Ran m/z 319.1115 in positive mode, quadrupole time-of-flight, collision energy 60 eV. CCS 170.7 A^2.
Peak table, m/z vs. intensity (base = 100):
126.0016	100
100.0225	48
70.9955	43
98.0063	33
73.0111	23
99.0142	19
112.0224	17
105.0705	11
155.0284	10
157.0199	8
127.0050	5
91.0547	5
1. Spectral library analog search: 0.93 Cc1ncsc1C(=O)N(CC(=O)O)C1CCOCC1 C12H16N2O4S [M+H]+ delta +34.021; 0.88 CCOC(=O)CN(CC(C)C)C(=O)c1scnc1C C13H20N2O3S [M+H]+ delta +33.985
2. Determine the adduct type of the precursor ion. [M+H]+
3. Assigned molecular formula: C16H18N2O3S
4. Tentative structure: c1(C)ncsc1C(=O)NCC(Cc1ccc(C)cc1)C(=O)O
